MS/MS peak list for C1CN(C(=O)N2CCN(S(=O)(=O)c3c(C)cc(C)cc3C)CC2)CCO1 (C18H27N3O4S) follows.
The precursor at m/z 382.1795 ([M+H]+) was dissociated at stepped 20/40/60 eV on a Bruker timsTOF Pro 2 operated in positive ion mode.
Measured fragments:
     mass       int
===================
   68.050         4
   70.029        38
   88.075         4
   91.054        14
  114.055       100
  117.070         5
  119.086        87
  147.086         4
  183.048         7
  295.111        88
  297.109         7
  382.179        85
CCS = 186.9
